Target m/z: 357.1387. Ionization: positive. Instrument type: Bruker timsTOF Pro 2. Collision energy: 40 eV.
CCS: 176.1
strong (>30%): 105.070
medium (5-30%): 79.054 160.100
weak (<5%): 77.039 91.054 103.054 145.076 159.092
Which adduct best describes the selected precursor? [M+H]+
Candidate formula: C18H20N4O2S
Substructures: benzene ring
Compound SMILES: Cc1ccc(CS(=O)(=O)Cc2nnnn2-c2c(C)cccc2C)cc1
What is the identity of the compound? 1-(2,6-dimethylphenyl)-5-{[(4-methylphenyl)methanesulfonyl]methyl}-1H-1,2,3,4-tetrazole
